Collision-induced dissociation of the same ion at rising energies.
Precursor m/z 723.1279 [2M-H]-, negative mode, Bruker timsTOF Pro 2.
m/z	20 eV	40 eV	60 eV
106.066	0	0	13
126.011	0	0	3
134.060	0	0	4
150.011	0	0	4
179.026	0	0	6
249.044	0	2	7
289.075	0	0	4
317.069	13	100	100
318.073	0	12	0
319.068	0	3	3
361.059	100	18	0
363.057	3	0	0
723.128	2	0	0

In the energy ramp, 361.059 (C17H14ClN2O5-) starts as the base peak and 317.069 (C16H14ClN2O3-) ends as it.
FRAGMENTS: 361.059 C17H14ClN2O5-; 317.069 C16H14ClN2O3-; 106.066 C7H8N-
FORMULA: C17H15ClN2O5
SMILES: c1cccc(N2CCCC(NC(=O)c3ccc(C(=O)O)o3)C2=O)c1Cl
NAME: 5-{[1-(2-chlorophenyl)-2-oxopiperidin-3-yl]carbamoyl}furan-2-carboxylic acid
